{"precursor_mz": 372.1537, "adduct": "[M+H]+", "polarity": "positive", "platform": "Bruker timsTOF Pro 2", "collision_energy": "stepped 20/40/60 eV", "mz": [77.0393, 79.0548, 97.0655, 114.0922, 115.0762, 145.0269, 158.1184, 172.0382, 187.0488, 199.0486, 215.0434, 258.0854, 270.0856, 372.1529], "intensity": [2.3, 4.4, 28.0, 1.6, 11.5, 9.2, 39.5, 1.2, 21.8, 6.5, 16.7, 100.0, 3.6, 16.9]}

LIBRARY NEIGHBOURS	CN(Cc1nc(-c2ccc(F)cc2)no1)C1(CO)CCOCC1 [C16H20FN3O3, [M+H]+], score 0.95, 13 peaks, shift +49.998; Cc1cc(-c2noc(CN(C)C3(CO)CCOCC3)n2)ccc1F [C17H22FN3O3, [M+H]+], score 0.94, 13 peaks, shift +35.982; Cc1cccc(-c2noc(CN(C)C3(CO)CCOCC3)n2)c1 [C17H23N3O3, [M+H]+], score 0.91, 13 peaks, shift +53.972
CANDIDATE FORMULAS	C13H22N7O4P (-1.8 ppm), C17H20F3N3O3 (+2.0 ppm), C15H25F3NO4P (-2.4 ppm), C22H26ClNS (-2.8 ppm), C18H26ClNO5 (-9.5 ppm); 83 CHNOPSFCl formulas within 10 ppm
FORMULA	C17H20F3N3O3
SMILES	CN(Cc1nc(-c2ccc(C(F)(F)F)cc2)no1)C1(CO)CCOCC1
